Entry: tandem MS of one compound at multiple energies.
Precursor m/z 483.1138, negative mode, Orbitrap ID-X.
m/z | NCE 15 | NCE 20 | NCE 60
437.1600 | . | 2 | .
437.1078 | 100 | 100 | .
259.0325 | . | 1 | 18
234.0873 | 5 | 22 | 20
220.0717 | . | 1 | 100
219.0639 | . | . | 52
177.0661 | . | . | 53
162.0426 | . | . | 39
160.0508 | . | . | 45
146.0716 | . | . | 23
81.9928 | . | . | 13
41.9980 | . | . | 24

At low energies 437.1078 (C19H16F3N4O5-) dominates the spectrum; 220.0717 (C10H10N3O3-) does so at high energies.
{"adduct": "[M+HCOO]-", "fragments": "437.1078 C19H16F3N4O5-; 234.0873 C11H12N3O3-; 220.0717 C10H10N3O3-; 160.0508 C8H6N3O-; 146.0716 C8H8N3-; 41.9980 CNO-", "formula": "C19H17F3N4O5", "smiles": "COc1c(C)cnc2c1c(=O)n(CC(=O)Nc1ccc(OC(F)(F)F)cc1)c(=O)n2C"}
